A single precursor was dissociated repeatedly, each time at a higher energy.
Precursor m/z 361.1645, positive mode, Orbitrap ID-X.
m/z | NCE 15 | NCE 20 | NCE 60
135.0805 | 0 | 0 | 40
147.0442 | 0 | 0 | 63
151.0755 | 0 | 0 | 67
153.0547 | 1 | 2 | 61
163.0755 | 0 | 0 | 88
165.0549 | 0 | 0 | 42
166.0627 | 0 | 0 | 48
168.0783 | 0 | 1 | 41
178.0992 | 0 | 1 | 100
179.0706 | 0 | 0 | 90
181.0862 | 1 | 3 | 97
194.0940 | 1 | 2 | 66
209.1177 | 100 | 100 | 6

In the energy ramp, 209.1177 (C12H17O3+) starts as the base peak and 178.0992 (C11H14O2+) ends as it.
{"adduct": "[M+H]+", "fragments": "209.1177 C12H17O3+; 194.0940 C11H14O3+; 181.0862 C10H13O3+; 179.0706 C10H11O3+; 178.0992 C11H14O2+; 168.0783 C9H12O3+; 166.0627 C9H10O3+; 165.0549 C9H9O3+", "formula": "C20H24O6", "smiles": "c1(OC)cc(CC(C)Oc2ccc(C=O)cc2OC)cc(OC)c1OC"}
